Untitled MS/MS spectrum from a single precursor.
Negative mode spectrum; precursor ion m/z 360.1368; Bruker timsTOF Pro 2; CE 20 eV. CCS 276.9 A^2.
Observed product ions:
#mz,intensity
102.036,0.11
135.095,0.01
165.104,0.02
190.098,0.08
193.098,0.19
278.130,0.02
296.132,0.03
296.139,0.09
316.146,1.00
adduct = [M-H]-
neutral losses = CO2 (carbon dioxide) to 316.146
formula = C18H20FN3O4
smiles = Cc1c(C(=O)NC(C(=O)O)c2ccccc2F)cnn1C1CCOCC1
